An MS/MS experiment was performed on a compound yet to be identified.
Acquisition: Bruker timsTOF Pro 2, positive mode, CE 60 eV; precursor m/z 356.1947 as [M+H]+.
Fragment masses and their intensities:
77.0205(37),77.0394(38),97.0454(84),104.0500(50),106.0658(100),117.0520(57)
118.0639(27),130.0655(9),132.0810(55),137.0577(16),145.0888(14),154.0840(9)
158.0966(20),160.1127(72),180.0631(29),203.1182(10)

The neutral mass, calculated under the [M+H]+ assumption, is 356.1947 - 1.0073 = 355.1874 Da.
For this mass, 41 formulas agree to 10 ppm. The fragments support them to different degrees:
C18H24F3N3O +0.8 ppm, 96%
C20H28ClF2N -1.2 ppm, 90%
C13H22FN9O2 -1.8 ppm, 90%
C21H23F2N3 +4.0 ppm, 90%
C18H27F2N3S -5.5 ppm, 90%
Discriminating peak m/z 137.0577: C18H24F3N3O explains as C6H8F3+; C21H23F2N3 has no candidate.
On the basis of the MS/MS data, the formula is C18H24F3N3O (+0.8 ppm; 7 rings and double bonds).
Diagnostic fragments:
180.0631 C7H9F3NO+, loss of C11H16N2
158.0966 C11H12N+, loss of C7H13F3N2O
132.0810 C9H10N+, loss of C9H15F3N2O
118.0639 C8H8N+, loss of C10H17F3N2O
117.0520 C6H7F2+, loss of C12H18FN3O
104.0500 C7H6N+, loss of C11H19F3N2O
77.0205 C3H3F2+, loss of C15H22FN3O
Give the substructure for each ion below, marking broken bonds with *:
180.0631 *C(=O)N1CCCC(C(F)(F)F)C1
158.0966 *C1CCN(c2ccccc2)CC1
Final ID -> O=C(NC1CCN(c2ccccc2)CC1)N1CCCC(C(F)(F)F)C1 | C18H24F3N3O
